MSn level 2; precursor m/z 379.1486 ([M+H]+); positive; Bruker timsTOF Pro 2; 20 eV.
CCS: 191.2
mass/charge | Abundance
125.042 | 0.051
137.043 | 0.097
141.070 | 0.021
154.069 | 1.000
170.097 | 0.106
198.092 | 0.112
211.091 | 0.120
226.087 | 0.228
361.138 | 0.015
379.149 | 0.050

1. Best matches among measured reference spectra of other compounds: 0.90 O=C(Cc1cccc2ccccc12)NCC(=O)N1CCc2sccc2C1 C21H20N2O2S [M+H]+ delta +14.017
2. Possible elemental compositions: C30H18 (+1.3 ppm), C22H19F5 (+1.7 ppm), C10H26N4O9S (-1.9 ppm), C22H22N2O2S (+3.0 ppm), C22H19FN2O3 (+8.9 ppm); 123 CHNOPSFCl formulas within 10 ppm
3. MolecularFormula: C22H22N2O2S
4. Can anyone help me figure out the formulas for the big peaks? 226.087 C14H12NO2+; 211.091 C10H15N2OS+; 154.069 C8H12NS+
5. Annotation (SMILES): CC1c2ccsc2CCN1C(=O)CNC(=O)Cc1cccc2ccccc12
